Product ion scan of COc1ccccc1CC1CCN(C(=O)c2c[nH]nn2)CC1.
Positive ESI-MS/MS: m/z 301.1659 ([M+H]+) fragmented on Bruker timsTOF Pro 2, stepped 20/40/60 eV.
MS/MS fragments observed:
- Small peaks (0-5%): 93.071
- Mid-size peaks (5-30%): 82.066, 96.082, 121.066
- Big peaks (30-100%): 91.055, 96.020, 204.139, 301.166
CCS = 175.3
